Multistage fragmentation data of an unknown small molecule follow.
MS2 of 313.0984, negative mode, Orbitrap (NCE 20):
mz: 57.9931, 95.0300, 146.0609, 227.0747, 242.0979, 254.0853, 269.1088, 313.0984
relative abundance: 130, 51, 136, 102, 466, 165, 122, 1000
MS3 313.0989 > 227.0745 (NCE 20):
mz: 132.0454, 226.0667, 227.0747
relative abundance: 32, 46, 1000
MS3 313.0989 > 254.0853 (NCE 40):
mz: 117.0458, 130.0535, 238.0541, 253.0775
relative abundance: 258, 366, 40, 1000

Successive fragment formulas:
C17H14FN2O3- -(FH5NO3)-> C17H9N-
C17H14FN2O3- -(C2H3O2)-> C15H11FN2O-
Q: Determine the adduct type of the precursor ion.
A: [M-H]-
Q: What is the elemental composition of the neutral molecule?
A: C17H15FN2O3
Q: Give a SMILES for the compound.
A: Cn1cc(C=CC(=O)c2cccc(F)c2)cc1C=CC(=O)NO
